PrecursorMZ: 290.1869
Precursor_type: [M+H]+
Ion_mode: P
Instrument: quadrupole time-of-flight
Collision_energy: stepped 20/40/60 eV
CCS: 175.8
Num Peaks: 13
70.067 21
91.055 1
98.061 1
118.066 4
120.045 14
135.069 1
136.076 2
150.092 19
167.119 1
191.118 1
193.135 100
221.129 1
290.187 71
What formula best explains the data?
C16H23N3O2
Main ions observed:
193.135 C11H17N2O+; 150.092 C9H12NO+; 120.045 C7H6NO+; 118.066 C8H8N+; 70.067 C4H8N+
SMILES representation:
COc1ccccc1N1CCN(C(=O)C2CCCN2)CC1
